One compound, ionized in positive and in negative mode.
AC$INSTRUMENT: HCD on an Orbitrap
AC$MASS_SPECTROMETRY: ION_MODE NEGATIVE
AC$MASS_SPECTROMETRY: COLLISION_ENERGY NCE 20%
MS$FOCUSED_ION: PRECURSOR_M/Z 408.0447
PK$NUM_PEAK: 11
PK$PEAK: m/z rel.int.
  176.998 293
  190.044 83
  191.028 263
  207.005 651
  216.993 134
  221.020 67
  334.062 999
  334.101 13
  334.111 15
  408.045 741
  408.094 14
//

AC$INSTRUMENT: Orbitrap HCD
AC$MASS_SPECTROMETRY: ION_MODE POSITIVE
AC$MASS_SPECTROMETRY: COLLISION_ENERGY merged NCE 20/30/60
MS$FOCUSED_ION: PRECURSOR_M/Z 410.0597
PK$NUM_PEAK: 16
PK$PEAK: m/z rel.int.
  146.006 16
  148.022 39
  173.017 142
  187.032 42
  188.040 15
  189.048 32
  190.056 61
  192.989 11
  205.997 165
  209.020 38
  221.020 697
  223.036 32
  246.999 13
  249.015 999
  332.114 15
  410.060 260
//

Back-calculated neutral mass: 409.0520 from 408.0447 as [M-H]-; 409.0524 from 410.0597 as [M+H]+.
What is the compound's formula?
C18H14F3N3OS2
Structure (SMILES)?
O=C(CSc1ncnc2sc3c(c12)CCC3)Nc1cccc(C(F)(F)F)c1
